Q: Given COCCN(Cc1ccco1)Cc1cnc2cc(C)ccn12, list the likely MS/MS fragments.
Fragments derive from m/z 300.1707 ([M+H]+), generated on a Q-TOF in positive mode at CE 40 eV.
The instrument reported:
    Mz = 81.0346 ab = 0.675 ann = C5H5O+
    Mz = 92.0505 ab = 0.035 ann = C6H6N+
    Mz = 133.0768 ab = 1.000 ann = C8H9N2+
    Mz = 145.0770 ab = 0.209 ann = C9H9N2+
    Mz = 146.0845 ab = 0.174 ann = C9H10N2+
    Mz = 168.1022 ab = 0.021 ann = C9H14NO2+
    Mz = 174.1034 ab = 0.189 ann = C10H12N3+
CCS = 166.3
